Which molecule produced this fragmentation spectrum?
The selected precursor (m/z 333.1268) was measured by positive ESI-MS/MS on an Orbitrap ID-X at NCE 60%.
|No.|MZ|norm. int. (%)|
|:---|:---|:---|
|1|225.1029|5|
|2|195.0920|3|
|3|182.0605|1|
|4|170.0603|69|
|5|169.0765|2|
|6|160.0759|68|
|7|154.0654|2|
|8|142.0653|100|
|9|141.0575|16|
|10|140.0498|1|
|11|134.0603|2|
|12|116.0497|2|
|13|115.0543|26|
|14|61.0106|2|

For [M+H]+ the neutral molecule weighs 333.1268 - 1.0073 = 332.1195.
Taking C17H20N2O3S from the 38 candidates at 5 ppm (+0.2 ppm error, RDBE 9).
So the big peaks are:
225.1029 C14H13N2O+, loss of C3H8O2S
195.0920 C13H11N2+, loss of C4H10O3S
170.0603 C11H8NO+, loss of C6H13NO2S
160.0759 C10H10NO+, loss of C7H11NO2S
142.0653 C10H8N+, loss of C7H13NO3S
These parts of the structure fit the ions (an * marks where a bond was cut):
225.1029 *CCC(*)NC(=O)c1cccc(-n2cccc2)c1
170.0603 *C(=O)c1cccc(-n2cccc2)c1
142.0653 *c1cccc(-n2cccc2)c1
Class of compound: Organic acids and derivatives > Carboxylic acids and derivatives > Amino acids, peptides, and analogues
The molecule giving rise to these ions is COC(=O)C(CCSC)NC(=O)c1cccc(-n2cccc2)c1 (C17H20N2O3S).
